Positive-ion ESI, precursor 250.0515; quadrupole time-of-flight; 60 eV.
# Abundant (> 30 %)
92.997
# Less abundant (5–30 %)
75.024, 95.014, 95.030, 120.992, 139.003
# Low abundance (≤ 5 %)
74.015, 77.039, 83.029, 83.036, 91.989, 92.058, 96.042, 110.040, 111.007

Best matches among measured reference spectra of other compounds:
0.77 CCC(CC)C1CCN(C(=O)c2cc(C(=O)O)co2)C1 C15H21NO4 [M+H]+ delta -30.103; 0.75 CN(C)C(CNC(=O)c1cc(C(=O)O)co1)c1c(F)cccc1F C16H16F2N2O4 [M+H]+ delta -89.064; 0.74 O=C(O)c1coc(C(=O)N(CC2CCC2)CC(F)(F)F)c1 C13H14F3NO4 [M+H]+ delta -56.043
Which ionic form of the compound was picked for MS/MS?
[M+H]+
What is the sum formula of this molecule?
C12H8FNO4
Fragment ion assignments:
120.992 C6HO3+; 95.030 C6H4F+; 92.997 C5HO2+
Key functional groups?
carboxylic acid; amide; benzene ring; furan; aryl fluoride
Suggested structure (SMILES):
O=C(O)c1coc(C(=O)Nc2cccc(F)c2)c1
